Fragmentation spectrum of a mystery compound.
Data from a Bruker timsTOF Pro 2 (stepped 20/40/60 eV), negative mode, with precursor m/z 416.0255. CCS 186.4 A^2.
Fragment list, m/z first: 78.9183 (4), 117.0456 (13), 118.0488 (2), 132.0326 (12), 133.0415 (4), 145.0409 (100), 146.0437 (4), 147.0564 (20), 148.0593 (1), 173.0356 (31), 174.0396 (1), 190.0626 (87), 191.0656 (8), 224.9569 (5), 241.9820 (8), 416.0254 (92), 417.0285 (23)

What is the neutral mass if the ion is [M-H]-? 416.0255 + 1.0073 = 417.0328 Da.
The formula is C18H16BrN3O4 (+0.9 ppm, RDBE 12).
Identify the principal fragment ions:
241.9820 C9H9BrNO2-, loss of C9H6N2O2
190.0626 C9H8N3O2-, loss of C9H7BrO2
173.0356 C9H5N2O2-, loss of C9H10BrNO2
147.0564 C8H7N2O-, loss of C10H8BrNO3
145.0409 C8H5N2O-, loss of C10H10BrNO3
132.0326 C7H4N2O-, loss of C11H11BrNO3
117.0456 C7H5N2-, loss of C11H10BrNO4
Rough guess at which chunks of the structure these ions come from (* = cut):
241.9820 *NC(CC(=O)O)c1ccc(Br)cc1
190.0626 *NC(=O)Cn1c(=O)[nH]c2ccccc21
173.0356 *C(=O)Cn1c(=O)[nH]c2ccccc21
147.0564 *Cn1c(=O)[nH]c2ccccc21
So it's O=C(O)CC(NC(=O)Cn1c(=O)[nH]c2ccccc21)c1ccc(Br)cc1, which fits C18H16BrN3O4.
